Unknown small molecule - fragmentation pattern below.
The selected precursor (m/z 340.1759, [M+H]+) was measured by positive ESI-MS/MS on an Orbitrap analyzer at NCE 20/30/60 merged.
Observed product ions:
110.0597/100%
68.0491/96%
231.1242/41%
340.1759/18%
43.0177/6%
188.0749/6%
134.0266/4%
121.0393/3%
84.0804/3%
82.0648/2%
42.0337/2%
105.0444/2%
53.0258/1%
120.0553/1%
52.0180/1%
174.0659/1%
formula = C18H21N5O2
smiles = Cc1noc(C)c1CN1CCCC(c2nc(-c3ccncc3)no2)C1
